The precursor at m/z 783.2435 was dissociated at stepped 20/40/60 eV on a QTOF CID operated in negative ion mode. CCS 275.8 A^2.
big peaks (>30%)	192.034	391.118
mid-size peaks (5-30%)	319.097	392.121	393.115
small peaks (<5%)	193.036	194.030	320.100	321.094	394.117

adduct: [2M-H]-
formula: C18H21ClN4O4
fragments: 391.118 C18H20ClN4O4-, 319.097 C15H16ClN4O2-, 192.034 C9H7ClN3-
groups: carboxylic acid; amide; benzene ring; aryl chloride
smiles: OC(=O)CCN(C(=O)c1nc(C)n(-c2ccc(Cl)cc2)n1)C1CCOCC1
